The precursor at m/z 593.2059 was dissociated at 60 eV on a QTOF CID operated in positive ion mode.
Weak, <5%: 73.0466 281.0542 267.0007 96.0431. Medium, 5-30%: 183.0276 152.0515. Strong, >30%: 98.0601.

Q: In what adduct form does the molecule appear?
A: [2M+H]+
Q: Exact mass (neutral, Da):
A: 296.0995
Q: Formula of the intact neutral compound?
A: C14H17FN2O2S
Q: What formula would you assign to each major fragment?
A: 183.0276 C9H8FOS+, 98.0601 C5H8NO+
Q: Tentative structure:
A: CSCc1cc(C(=O)NC2CC(=O)N(C)C2)ccc1F
